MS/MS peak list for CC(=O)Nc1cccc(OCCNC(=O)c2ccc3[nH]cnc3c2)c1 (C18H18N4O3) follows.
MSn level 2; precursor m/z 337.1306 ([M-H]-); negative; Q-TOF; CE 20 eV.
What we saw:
MID [5-30%]: 150.0549, 156.0590 [C9H6N3-], 269.1227, 305.1066 [C17H13N4O2-]. HIGH [above 30% of base peak]: 186.0662, 337.1297 [C18H17N4O3-].
CCS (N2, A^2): 186.5
